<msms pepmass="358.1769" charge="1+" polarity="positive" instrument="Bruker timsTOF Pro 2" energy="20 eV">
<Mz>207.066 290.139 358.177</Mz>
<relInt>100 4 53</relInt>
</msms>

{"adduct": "[M+H]+", "formula": "C19H23N3O4", "groups": "carboxylic acid; amide; benzene ring; piperidine; pyrazole", "smiles": "Cc1cc(C(=O)N2CCCC(n3cccn3)C2)cc(C)c1OCC(=O)O"}
